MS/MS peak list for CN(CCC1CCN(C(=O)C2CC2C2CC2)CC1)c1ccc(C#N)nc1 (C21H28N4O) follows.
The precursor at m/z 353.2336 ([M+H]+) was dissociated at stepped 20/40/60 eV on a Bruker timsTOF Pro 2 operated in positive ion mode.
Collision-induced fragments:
67.0547[3] = C5H7+
77.0390[7] = C6H5+
79.0546[31] = C6H7+
81.0702[64] = C6H9+
109.0652[23] = C7H9O+
112.1125[85] = C7H14N+
134.0716[4] = C7H8N3+
146.0717[18] = C8H8N3+
245.1766[65] = C14H21N4+
271.1551[11] = C15H19N4O+
353.2341[100] = C21H29N4O+
